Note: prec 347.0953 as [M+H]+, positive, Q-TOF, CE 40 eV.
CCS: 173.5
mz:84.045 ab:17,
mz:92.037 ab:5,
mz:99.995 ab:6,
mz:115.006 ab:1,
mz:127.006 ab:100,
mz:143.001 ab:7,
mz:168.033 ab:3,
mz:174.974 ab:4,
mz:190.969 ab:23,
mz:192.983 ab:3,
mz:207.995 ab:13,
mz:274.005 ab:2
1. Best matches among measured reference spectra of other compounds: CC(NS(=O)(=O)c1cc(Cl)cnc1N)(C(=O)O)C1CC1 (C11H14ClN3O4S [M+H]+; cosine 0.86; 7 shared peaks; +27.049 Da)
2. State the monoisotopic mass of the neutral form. 346.0866
3. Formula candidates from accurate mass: C13H19ClN4O3S (+4.0 ppm), C12H23ClO7S (+7.9 ppm), C11H23O8PS (+8.4 ppm), C16H17F3O3S (+8.6 ppm); 105 CHNOPSFCl formulas within 10 ppm
4. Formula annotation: C13H19ClN4O3S
5. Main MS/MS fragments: 190.969 C5H4ClN2O2S+, 174.974 C5H4ClN2OS+, 127.006 C5H4ClN2+, 92.037 C5H4N2+, 84.045 C4H6NO+
6. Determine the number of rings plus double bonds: 6
7. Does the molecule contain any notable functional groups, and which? lactam, sulfonamide, pyridine, aryl chloride
8. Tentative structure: CC(C)(C)N1CC(NS(=O)(=O)c2cc(Cl)cnc2N)CC1=O
